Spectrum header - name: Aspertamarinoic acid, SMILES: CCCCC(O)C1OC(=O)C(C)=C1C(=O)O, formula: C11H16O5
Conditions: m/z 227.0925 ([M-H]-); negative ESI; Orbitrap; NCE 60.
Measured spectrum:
m/z,abundance
51.0237,3
67.0185,4
69.0342,100
85.0291,3
97.0292,56
